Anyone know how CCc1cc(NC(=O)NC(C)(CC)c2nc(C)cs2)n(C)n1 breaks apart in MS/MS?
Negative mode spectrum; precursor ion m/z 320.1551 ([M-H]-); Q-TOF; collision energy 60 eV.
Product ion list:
124.0887 (20) C6H10N3-
122.0727 (12) C6H8N3-
109.0644 (100)
94.0407 (9) C4H4N3-
CCS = 186.8
